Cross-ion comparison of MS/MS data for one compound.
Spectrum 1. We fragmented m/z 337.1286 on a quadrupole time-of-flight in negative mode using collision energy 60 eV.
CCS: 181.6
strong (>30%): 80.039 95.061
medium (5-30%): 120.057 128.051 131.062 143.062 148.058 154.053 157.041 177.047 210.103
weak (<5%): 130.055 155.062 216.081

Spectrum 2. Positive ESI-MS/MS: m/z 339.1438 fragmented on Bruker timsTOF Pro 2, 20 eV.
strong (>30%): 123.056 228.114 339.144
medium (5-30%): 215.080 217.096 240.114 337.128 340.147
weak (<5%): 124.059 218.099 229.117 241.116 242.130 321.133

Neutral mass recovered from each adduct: 338.1359 from 337.1286 as [M-H]-; 338.1365 from 339.1438 as [M+H]+.
- Which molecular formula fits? C16H17F3N4O
- What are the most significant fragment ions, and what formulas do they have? from the [M-H]- precursor, 210.103 C13H12N3-; 157.041 C9H5N2O-; 154.053 C10H6N2-; 143.062 C9H7N2-; 95.061 C5H7N2-
- What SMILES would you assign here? CCc1cc(C(=O)Nc2cccc3c2CN(CC(F)(F)F)C3)[nH]n1
